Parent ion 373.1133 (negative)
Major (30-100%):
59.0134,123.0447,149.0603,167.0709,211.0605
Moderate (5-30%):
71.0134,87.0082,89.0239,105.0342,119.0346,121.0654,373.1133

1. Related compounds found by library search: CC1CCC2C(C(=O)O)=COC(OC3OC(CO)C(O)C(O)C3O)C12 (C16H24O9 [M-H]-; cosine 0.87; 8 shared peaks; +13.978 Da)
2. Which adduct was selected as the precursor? [M-H]-
3. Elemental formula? C16H22O10
4. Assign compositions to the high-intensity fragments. 211.0605 C10H11O5-, 149.0603 C9H9O2-, 123.0447 C7H7O2-
5. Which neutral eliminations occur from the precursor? C6H10O5 (an anhydrohexose) to 211.0605
6. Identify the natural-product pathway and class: Terpenoids > Monoterpenoids > Iridoids monoterpenoids
7. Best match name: Geniposidic acid
8. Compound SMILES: O=C(O)C1=COC(OC2OC(CO)C(O)C(O)C2O)C2C(CO)=CCC12
9. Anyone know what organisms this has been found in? Eucommia ulmoides, Gardenia jasminoides, Galium mollugo, Cistanche tubulosa and 45 more
10. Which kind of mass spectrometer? Orbitrap ID-X
11. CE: merged NCE 20/30/60
